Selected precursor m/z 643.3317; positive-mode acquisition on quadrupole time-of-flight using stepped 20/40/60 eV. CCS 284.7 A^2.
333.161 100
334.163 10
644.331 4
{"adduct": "[2M+Na]+", "neutral_mass": "310.1715", "formula": "C16H26N2O2S", "fragments": "333.161 C16H26N2NaO2S+"}
